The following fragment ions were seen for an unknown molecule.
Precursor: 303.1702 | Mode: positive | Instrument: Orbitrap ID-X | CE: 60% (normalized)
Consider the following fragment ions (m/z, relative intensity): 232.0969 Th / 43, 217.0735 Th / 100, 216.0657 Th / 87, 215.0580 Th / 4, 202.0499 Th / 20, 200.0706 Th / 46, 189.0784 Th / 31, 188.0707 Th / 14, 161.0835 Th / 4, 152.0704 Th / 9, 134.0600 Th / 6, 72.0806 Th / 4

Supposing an [M+H]+ ion, M works out to 303.1702 - 1.0073 = 302.1629 Da.
Tolerance 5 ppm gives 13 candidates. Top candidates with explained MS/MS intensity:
C15H24F2N2S +0.3 ppm, 70%
C17H22N2O3 -0.4 ppm, 100%
C8H24FN6O3P -0.8 ppm, 58%
m/z 200.0706: C12H10NO2+ (C17H22N2O3); unassigned (C15H24F2N2S).
Record: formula C17H22N2O3; mass accuracy -0.4 ppm; RDBE 8; chosen by fragment support.
So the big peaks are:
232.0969 C13H14NO3+, loss of pyrrolidine (C4H9N)
217.0735 C12H11NO3+, loss of C5H12N
216.0657 C12H10NO3+, loss of C5H13N
200.0706 C12H10NO2+, loss of C5H13NO
189.0784 C11H11NO2+, loss of C6H12NO
Matched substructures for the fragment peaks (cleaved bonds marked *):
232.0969 *Cc1c(C)[nH]c2c(OC)ccc(OC)c2c1=O
217.0735 *c1c(C)[nH]c2c(OC)ccc(OC)c2c1=O
216.0657 *c1c(C)[nH]c2c(OC)ccc(OC)c2c1=O
Result: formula C17H22N2O3, SMILES COc1ccc(OC)c2c(=O)c(CN3CCCC3)c(C)[nH]c12
